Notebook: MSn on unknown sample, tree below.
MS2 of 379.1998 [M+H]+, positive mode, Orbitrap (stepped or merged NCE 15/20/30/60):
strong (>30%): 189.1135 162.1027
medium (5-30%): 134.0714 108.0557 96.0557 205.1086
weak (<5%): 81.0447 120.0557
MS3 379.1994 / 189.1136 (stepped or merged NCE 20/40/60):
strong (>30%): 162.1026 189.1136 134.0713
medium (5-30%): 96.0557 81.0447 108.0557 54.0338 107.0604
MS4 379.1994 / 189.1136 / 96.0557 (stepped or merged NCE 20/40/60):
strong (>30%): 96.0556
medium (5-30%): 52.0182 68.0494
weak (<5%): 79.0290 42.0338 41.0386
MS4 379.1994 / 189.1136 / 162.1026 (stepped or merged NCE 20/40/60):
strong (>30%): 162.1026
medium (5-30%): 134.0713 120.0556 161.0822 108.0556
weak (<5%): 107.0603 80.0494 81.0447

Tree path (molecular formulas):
C19H23N8O+, minus C9H10N4O gives C10H13N4+, minus C6H7N gives C4H6N3+
C19H23N8O+, minus C9H10N4O gives C10H13N4+, minus CHN gives C9H12N3+
Question: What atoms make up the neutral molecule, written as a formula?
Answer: C19H22N8O
Question: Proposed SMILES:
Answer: c1ccnnc1N1CCCC(NC(=O)Cn2nnc(-c3ccc(C)cc3)n2)C1
